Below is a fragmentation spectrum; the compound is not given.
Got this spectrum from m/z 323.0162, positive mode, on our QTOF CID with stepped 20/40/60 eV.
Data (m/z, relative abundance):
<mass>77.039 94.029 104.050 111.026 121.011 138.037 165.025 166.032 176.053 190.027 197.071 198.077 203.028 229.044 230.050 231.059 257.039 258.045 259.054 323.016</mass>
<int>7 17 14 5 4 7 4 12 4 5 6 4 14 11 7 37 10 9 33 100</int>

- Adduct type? [M+H]+
- Write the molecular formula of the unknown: C13H10N2O4S2
- SMILES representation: O=c1[nH]c(-c2ccco2)nc2sc3c(c12)CCS(=O)(=O)C3
